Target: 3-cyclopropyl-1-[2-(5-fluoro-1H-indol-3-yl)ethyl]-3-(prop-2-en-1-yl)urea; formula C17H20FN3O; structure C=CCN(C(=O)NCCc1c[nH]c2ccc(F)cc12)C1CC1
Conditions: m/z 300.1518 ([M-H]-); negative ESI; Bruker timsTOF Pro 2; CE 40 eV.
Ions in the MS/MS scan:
BIG PEAKS (30-100%):
134.041, 146.041, 160.057
MID-SIZE PEAKS (5-30%):
96.083, 126.035, 147.049, 148.057, 175.067, 177.083, 203.063, 300.153
SMALL PEAKS (0-5%):
139.087, 252.092
CCS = 168.8
